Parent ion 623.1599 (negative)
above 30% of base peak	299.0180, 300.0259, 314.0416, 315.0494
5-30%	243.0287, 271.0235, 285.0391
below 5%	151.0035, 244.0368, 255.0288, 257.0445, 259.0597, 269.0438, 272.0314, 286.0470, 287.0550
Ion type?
[M-H]-
Which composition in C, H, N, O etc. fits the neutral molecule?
C28H32O16
Annotated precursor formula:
C28H31O16-
Assign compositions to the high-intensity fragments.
315.0494 C16H11O7-; 314.0416 C16H10O7-; 300.0259 C15H8O7-; 299.0180 C15H7O7-; 271.0235 C14H7O6-
Any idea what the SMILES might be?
COc1cc(-c2oc3cc(O)cc(O)c3c(=O)c2OC2OC(COC3OC(C)C(O)C(O)C3O)C(O)C(O)C2O)ccc1O
Detected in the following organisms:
Calendula officinalis, Ginkgo biloba, Artemisia capillaris, among others
MS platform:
Orbitrap ID-X
Collision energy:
NCE 45
